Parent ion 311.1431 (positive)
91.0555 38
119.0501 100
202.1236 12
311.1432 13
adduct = [M+H]+
formula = C15H22N2O3S
smiles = C1(N(C)S(C)(=O)=O)CCN(C(=O)c2ccc(C)cc2)CC1
instrument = Bruker timsTOF Pro 2
collision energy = stepped 20/40/60 eV
ccs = 172.8
